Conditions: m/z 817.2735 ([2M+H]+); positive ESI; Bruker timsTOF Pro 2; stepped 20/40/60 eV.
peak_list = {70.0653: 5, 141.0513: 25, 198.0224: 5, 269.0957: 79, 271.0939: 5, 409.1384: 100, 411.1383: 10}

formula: C20H22F2N2O3S
precursor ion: C40H45F4N4O6S2+
smiles: Cc1ccc(S(=O)(=O)N2CCCC2)cc1C(=O)NC(C)c1ccc(F)c(F)c1
